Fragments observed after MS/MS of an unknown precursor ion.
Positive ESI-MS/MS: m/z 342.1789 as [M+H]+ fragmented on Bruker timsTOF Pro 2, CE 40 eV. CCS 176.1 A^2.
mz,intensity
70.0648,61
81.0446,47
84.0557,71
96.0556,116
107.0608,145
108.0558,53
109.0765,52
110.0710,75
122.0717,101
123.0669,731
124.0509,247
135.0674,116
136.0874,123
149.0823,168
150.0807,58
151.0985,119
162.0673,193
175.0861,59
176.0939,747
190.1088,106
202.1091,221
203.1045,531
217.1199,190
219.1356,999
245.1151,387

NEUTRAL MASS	341.1713
PRECURSOR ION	C15H20N9O+
FORMULA	C15H19N9O
NAME	N-(1-methyl-1H-pyrazol-4-yl)-4-{2-methyl-[1,2,4]triazolo[1,5-a]pyrazin-5-yl}piperazine-1-carboxamide
SMILES	Cc1nc2cncc(N3CCN(C(=O)Nc4cnn(C)c4)CC3)n2n1
